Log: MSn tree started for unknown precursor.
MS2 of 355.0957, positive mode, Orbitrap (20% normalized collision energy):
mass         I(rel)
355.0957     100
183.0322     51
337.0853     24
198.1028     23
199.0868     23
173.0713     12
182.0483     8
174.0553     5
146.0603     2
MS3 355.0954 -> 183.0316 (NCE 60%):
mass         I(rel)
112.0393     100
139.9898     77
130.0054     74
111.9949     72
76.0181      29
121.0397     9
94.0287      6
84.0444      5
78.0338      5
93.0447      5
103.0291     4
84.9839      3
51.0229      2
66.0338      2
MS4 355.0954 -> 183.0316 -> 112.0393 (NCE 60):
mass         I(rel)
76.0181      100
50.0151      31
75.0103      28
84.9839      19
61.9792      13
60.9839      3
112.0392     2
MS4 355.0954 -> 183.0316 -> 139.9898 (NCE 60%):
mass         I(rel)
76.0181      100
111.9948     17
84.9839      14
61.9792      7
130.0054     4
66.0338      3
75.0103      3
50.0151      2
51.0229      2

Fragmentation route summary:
C18H16ClN4O2+ -(C10H8N2O)-> C8H8ClN2O+ -(C2H5N)-> C6H3ClNO+
adduct	[M+H]+
formula	C18H15ClN4O2
smiles	c1cccc2nc(C(=O)NCCNC(=O)c3cccnc3Cl)ccc12
